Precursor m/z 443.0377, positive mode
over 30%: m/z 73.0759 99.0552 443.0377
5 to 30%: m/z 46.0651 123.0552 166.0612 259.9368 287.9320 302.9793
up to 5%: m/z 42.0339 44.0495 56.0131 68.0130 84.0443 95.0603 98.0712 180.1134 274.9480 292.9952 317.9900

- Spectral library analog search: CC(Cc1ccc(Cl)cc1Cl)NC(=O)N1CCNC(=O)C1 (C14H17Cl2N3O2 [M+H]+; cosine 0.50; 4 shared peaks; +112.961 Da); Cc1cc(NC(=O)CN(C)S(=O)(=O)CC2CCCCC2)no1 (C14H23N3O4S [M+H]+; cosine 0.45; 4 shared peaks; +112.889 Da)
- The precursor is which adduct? [M+H]+
- What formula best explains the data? C16H16FIN4O2
- What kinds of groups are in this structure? benzene ring, pyrimidine, aryl fluoride
- Putative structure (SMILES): CN(C)C=Nc1cc(=O)n(C2CC2)c(=O)n1-c1ccc(I)cc1F
- Instrument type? Orbitrap ID-X, MSn scans merged into one pseudo-MS2
- Collision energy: NCE 20/40/45/60 merged
